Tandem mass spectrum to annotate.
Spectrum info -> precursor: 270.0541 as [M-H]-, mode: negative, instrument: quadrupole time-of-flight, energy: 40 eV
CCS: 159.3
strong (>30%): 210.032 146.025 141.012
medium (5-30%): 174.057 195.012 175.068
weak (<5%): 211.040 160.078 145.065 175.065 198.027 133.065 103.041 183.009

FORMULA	C12H14ClNO4
SMILES	CCN(CC(=O)O)C(=O)c1ccc(Cl)c(OC)c1
